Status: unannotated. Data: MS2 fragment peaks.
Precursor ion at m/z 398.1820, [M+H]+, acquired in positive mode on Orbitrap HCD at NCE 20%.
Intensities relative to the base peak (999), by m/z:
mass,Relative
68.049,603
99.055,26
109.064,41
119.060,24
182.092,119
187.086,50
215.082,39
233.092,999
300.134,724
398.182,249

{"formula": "C20H23N5O4", "smiles": "CCc1nnc(C2CC(O)CN2C(=O)C2=NN(c3cccc(C)c3)C(=O)CC2)o1"}
